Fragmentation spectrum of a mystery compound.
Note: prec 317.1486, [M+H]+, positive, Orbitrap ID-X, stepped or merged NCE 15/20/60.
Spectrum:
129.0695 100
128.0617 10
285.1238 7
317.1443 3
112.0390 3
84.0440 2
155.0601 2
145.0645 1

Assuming [M+H]+, subtracting the adduct gives 317.1486 - 1.0073 = 316.1413 Da for the neutral.
Within 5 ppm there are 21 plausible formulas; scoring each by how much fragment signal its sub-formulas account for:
C11H21N6O3P +0.2 ppm, 93%
C10H17FN8O3 +1.8 ppm, 93%
C17H20N2O4 -3.1 ppm, 100%
C15H19F3N2O2 +4.6 ppm, 93%
Since C17H20N2O4 explains more fragment intensity than any rival, it was chosen (-3.1 ppm, RDBE 9).
Working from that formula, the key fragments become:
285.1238 C16H17N2O3+, loss of methanol (CH4O)
129.0695 C10H9+, loss of C7H12N2O4
128.0617 C10H8+, loss of C7H13N2O4
Assign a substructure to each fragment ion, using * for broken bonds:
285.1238 *C1(CNC(=O)CN2C(=O)CCC2=O)Cc2ccccc2C1
129.0695 *CC1(*)Cc2ccccc2C1
128.0617 *CC1(*)Cc2ccccc2C1
It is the C17H20N2O4 compound drawn as COC1(CNC(=O)CN2C(=O)CCC2=O)Cc2ccccc2C1.
